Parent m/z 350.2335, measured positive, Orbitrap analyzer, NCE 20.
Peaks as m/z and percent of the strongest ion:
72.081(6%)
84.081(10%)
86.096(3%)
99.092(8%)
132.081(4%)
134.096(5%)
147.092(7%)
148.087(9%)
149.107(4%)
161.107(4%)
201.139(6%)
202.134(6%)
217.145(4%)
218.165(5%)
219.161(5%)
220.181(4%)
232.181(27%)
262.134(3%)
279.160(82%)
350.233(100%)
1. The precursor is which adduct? [M+H]+
2. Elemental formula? C21H27N5
3. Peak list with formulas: 279.160 C17H19N4+, 232.181 C14H22N3+, 201.139 C13H17N2+, 148.087 C8H10N3+, 147.092 C9H11N2+, 99.092 C5H11N2+, 84.081 C5H10N+, 72.081 C4H10N+
4. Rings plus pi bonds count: 11
5. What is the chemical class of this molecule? Aminoquinolines and derivatives
6. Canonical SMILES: NCCCCN(Cc1nc2ccccc2[nH]1)C1CCCc2cccnc21
